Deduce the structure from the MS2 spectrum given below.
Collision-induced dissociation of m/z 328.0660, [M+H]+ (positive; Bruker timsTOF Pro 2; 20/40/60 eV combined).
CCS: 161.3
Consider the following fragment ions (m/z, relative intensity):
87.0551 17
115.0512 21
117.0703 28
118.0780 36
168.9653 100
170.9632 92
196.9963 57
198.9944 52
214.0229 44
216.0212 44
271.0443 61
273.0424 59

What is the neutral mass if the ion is [M+H]+? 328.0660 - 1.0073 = 327.0587 Da.
Elemental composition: C13H18BrN3O2, +1.5 ppm, RDBE 6.
My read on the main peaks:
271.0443 C11H16BrN2O+, loss of C2H3NO
214.0229 C9H13BrN+, loss of C4H6N2O2
196.9963 C9H10Br+, loss of C4H9N3O2
168.9653 C7H6Br+, loss of C6H13N3O2
118.0780 C9H10+, loss of C4H9BrN3O2
Which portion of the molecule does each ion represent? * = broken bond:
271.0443 *NCC(=O)NC(C)Cc1ccc(Br)cc1
214.0229 *NC(C)Cc1ccc(Br)cc1
196.9963 *C(C)Cc1ccc(Br)cc1
168.9653 *Cc1ccc(Br)cc1
Answer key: 2-amino-N-({[1-(4-bromophenyl)propan-2-yl]carbamoyl}methyl)acetamide (C13H18BrN3O2); SMILES CC(Cc1ccc(Br)cc1)NC(=O)CNC(=O)CN
